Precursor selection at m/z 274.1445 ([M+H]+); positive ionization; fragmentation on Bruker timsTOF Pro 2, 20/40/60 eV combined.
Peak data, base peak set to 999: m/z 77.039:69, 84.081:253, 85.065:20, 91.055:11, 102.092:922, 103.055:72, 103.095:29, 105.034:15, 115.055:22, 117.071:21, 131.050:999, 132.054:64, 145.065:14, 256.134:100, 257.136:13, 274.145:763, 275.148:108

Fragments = 256.134 C16H18NO2+, 131.050 C9H7O+, 103.055 C8H7+, 102.092 C5H12NO+, 84.081 C5H10N+, 77.039 C6H5+
Formula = C16H19NO3
Smiles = O=C(CCc1cc2ccccc2o1)N1CCCC1CO
Name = 3-(1-benzofuran-2-yl)-1-[(2R)-2-(hydroxymethyl)pyrrolidin-1-yl]propan-1-one
